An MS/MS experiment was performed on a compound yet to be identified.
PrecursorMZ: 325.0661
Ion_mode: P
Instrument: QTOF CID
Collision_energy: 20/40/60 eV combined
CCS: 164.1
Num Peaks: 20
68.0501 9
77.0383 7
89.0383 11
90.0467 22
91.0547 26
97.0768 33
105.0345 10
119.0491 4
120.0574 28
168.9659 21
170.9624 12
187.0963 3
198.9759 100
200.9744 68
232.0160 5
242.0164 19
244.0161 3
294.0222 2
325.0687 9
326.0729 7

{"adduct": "[M+H]+", "formula": "C13H17BrN4O", "groups": "methoxy; tertiary amine; benzene ring; aryl bromide", "smiles": "COc1ccc(Br)c(CN(C)Cc2cn(C)nn2)c1"}
